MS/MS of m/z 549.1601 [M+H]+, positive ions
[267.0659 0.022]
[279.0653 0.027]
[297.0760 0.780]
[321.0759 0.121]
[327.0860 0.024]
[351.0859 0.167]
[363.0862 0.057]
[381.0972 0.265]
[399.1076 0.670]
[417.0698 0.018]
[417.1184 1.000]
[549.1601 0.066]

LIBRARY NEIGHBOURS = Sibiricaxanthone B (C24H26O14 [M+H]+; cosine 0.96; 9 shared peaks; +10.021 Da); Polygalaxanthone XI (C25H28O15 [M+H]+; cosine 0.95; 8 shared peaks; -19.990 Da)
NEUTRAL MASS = 548.1530
FORMULA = C26H28O13
FRAGMENTS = 417.1184 C21H21O9+; 399.1076 C21H19O8+; 381.0972 C21H17O7+; 363.0862 C21H15O6+; 351.0859 C20H15O6+; 321.0759 C19H13O5+; 297.0760 C17H13O5+
NEUTRAL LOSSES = C5H8O4 (an anhydropentose) to 417.1184
CLASS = Isoflavonoids
NAME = Puerarin 6''-O-xyloside
SMILES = c1(O)ccc(-c2coc3c(C4OC(COC5OCC(O)C(O)C5O)C(O)C(O)C4O)c(O)ccc3c2=O)cc1
REPORTED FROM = Pueraria montana
INSTRUMENT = Orbitrap ID-X
COLLISION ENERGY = 30% (normalized)
